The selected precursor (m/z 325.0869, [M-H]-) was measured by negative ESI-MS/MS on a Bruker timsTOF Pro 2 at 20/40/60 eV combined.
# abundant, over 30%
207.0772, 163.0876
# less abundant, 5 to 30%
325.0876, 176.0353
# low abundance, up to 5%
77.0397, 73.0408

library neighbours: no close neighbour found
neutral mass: 326.0936
candidate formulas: C14H18N2O5S (+1.6 ppm), C6H18Cl2F2N8O (-2.1 ppm), C10H9F3N10 (-6.7 ppm); 75 CHNOPSFCl formulas within 10 ppm
formula: C14H18N2O5S
fragments: 207.0772 C10H11N2O3-, 176.0353 C9H6NO3-, 163.0876 C9H11N2O-, 73.0408 C2H5N2O-
smiles: CN(C(=O)NCc1cccc(C(=O)O)c1)C1CCS(=O)(=O)C1
